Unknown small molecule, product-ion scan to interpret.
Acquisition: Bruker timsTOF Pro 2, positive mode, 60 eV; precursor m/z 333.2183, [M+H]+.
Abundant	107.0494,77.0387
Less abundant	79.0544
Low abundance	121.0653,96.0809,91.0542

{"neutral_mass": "332.2100", "precursor_ion": "C19H29N2O3+", "fragments": "107.0494 C7H7O+; 79.0544 C6H7+; 77.0387 C6H5+", "diagnostic_ions": "77.0387 = phenyl", "formula": "C19H28N2O3", "rdbe": "7", "groups": "amide; alcohol; tertiary amine; benzene ring; piperidine", "smiles": "NC(=O)CC1(O)CCCN(Cc2ccccc2OC2CCCC2)C1"}
